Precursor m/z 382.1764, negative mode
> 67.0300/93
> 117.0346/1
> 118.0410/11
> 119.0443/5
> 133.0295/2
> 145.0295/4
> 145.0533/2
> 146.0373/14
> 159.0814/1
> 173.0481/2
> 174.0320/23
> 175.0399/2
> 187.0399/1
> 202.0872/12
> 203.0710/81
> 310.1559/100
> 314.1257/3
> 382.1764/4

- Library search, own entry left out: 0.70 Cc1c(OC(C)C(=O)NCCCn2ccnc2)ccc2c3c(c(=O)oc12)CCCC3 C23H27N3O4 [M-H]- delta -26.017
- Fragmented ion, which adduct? [M-H]-
- Neutral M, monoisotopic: 383.1845
- Proposed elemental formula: C21H25N3O4
- Identify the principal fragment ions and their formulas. 310.1559 C18H20N3O2-; 203.0710 C12H11O3-; 67.0300 C3H3N2-
- Structural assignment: CCCc1cc(=O)oc2cc(OC(C)C(=O)NCCCn3ccnc3)ccc12
- Name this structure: N-[3-(1H-imidazol-1-yl)propyl]-2-[(2-oxo-4-propyl-2H-chromen-7-yl)oxy]propanamide
- MS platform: Orbitrap ID-X, MSn scans merged into one pseudo-MS2
- Energy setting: NCE 15/20/40/60 merged
